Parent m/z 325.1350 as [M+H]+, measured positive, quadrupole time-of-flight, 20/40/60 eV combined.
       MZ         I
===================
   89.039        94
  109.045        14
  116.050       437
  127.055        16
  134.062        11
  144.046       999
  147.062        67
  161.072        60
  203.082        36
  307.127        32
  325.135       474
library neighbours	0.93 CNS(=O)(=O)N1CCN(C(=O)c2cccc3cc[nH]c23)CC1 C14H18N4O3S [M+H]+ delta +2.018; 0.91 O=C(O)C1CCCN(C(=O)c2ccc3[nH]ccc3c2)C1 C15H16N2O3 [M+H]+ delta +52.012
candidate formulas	C19H17FN2O2 (+1.0 ppm), C14H20F4N2S (-1.9 ppm), C9H18F2N8OS (-4.7 ppm), C12H14F2N8O (+5.7 ppm), C13H19F3N2O4 (-6.1 ppm); 48 CHNOPSFCl formulas within 10 ppm
formula	C19H17FN2O2
neutral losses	H2O (water) to 307.127
groups	amide, alcohol, nitrile, benzene ring, pyrrolidine, aryl fluoride
smiles	c1(F)cccc(C2CC(O)CN2C(=O)c2cccc(CC#N)c2)c1
name	2-{3-[2-(3-fluorophenyl)-4-hydroxypyrrolidine-1-carbonyl]phenyl}acetonitrile
